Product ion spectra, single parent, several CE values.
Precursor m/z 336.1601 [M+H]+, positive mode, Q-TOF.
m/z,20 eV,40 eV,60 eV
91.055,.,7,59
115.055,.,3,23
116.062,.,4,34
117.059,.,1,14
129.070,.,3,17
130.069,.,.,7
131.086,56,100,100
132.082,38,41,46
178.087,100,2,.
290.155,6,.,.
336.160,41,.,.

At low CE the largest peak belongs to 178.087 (C10H12NO2+); by high CE, 131.086 (C10H11+) is largest.
Formula	C21H21NO3
Smiles	O=C(O)C1CCN(C(=O)Cc2ccc3c(c2)CCC3)c2ccccc21
